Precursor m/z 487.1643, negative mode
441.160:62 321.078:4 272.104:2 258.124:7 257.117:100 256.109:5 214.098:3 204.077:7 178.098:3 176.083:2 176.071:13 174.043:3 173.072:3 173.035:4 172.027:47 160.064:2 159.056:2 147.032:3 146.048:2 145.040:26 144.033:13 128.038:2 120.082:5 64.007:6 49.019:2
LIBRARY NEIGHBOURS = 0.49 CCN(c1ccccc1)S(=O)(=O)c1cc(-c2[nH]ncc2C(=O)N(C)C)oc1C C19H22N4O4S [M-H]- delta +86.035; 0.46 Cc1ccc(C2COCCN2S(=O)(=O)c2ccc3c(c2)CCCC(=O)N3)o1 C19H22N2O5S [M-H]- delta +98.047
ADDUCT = [M+HCOO]-
NEUTRAL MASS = 442.1675
CANDIDATE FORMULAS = C14H25ClF2N8O4 (+1.3 ppm), C22H26N4O4S (-3.1 ppm), C21H27FO9 (+4.9 ppm); 111 CHNOPSFCl formulas within 5 ppm
FORMULA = C22H26N4O4S
PRECURSOR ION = C23H27N4O6S-
FRAGMENTS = 441.160 C22H25N4O4S-, 204.077 C10H10N3O2-, 145.040 C8H5N2O-
RDBE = 12
SMILES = Cc1ccc(N(C)S(=O)(=O)c2cc(-c3[nH]ncc3C(=O)N3CCCCC3)oc2C)cc1
NAME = N,2-DIMETHYL-N-(4-METHYLPHENYL)-5-[4-(PIPERIDINE-1-CARBONYL)-1H-PYRAZOL-5-YL]FURAN-3-SULFONAMIDE
INSTRUMENT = Orbitrap ID-X, MSn scans merged into one pseudo-MS2
COLLISION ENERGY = stepped or merged NCE 20/30/40/60
